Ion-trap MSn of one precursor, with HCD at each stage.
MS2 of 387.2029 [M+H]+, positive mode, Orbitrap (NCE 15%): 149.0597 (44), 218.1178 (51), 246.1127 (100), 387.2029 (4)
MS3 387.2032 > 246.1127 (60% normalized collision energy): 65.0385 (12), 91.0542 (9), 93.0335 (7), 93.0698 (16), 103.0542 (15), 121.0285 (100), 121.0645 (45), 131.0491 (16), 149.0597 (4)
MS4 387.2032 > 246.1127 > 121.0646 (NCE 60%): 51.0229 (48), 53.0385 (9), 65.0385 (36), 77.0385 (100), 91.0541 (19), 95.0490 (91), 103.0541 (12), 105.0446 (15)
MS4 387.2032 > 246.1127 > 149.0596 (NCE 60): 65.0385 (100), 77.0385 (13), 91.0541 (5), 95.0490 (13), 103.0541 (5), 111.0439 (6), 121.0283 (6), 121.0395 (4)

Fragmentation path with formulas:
C20H27N4O4+ -(C6H11N3O)-> C14H16NO3+ -(C6H7NO2)-> C8H9O+
C20H27N4O4+ -(C6H11N3O)-> C14H16NO3+ -(C5H7NO)-> C9H9O2+
{"formula": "C20H26N4O4", "smiles": "CCOc1ccccc1C(=O)N1CCCC1C(=O)Nc1cnn(CCOC)c1"}
